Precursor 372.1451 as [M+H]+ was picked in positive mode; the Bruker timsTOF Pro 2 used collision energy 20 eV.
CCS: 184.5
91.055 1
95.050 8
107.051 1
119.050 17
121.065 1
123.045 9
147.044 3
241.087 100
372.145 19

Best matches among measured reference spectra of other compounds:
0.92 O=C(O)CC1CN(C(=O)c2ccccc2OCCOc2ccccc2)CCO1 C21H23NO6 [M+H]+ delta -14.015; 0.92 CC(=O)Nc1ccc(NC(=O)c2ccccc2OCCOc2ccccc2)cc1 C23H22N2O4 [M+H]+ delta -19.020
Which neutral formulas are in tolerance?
C20H21NO6 (+2.5 ppm), C12H22F5NO6 (+3.0 ppm), C16H23ClFN5S (+8.5 ppm), C9H22F4N5O4P (+8.8 ppm); 80 CHNOPSFCl formulas within 10 ppm
Proposed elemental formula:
C20H21NO6
Best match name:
4-[2-(2-phenoxyethoxy)benzoyl]morpholine-2-carboxylic acid
Which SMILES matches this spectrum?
O=C(O)C1CN(C(=O)c2ccccc2OCCOc2ccccc2)CCO1
